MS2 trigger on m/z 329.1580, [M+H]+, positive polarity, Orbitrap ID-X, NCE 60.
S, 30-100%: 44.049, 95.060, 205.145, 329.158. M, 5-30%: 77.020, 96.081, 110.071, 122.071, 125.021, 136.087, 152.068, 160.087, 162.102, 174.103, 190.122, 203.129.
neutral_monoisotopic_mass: 328.1511
What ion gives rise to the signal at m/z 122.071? C6H8N3+
What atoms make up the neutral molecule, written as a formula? C15H19F3N4O
Groups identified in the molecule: amide, aniline nitrogen, pyrrolidine, pyrimidine, trifluoromethyl
Q: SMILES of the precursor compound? Cc1cc(N2CC3CN(C(=O)CCC(F)(F)F)CC3C2)ncn1
